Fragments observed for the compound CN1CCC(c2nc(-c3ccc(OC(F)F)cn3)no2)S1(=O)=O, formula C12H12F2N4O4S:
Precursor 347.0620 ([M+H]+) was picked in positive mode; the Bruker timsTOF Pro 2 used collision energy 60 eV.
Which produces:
Ion m/z	rel. int.
76.019	0.06
94.029	0.60
96.025	0.16
98.060	0.05
136.051	1.00
137.035	0.03
144.026	0.90
186.048	0.83
CCS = 176.1
